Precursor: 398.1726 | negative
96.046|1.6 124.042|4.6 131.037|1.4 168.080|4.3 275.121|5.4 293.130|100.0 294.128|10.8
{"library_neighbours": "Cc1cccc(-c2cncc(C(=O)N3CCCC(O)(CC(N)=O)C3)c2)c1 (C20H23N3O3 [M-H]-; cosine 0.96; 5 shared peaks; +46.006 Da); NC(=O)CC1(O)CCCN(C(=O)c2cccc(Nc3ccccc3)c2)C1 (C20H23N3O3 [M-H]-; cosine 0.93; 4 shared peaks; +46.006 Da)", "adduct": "[M+HCOO]-", "formula": "C20H23N3O3", "fragments": "294.128 C17H16N3O2-, 293.130 C18H17N2O2-, 275.121 C18H15N2O-", "groups": "amide; alcohol; benzene ring; pyridine; piperidine", "name": "2-{3-hydroxy-1-[5-(4-methylphenyl)pyridine-3-carbonyl]piperidin-3-yl}acetamide", "smiles": "Cc1ccc(-c2cncc(C(=O)N3CCCC(O)(CC(N)=O)C3)c2)cc1", "instrument": "Bruker timsTOF Pro 2", "collision_energy": "40 eV", "ccs": "193.0"}
